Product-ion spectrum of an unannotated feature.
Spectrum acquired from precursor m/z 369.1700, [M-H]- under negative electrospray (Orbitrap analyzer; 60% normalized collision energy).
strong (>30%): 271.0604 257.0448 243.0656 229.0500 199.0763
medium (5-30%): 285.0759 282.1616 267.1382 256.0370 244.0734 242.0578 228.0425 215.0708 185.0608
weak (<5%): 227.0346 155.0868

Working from [M-H]-: M = 369.1700 + 1.0073 = 370.1773 Da.
Mass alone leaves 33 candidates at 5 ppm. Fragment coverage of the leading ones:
C12H24F2N6O5 -0.9 ppm, 75%
C20H28F2O2S -1.4 ppm, 97%
C10H27ClN10OS -1.6 ppm, 92%
C22H26O5 -2.0 ppm, 99%
Formula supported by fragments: C22H26O5, -2.0 ppm, RDBE 10.
Working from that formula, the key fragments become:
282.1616 C19H22O2-, loss of C3H3O3
271.0604 C15H11O5-, loss of C7H14
257.0448 C14H9O5-, loss of C8H16
243.0656 C14H11O4-, loss of C8H14O
229.0500 C13H9O4-, loss of C9H16O
228.0425 C13H8O4-, loss of C9H17O
199.0763 C13H11O2-, loss of C9H14O3
Here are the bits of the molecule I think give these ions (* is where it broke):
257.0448 *c1c(O)cc2c(c1OC(*)C)C(=O)C(C)=C(OC)C2=O
Final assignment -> Furaquinocin C, C22H26O5, COC1=C(C)C(=O)c2c(cc(O)c3c2OC(C)C3(C)CCC=C(C)C)C1=O
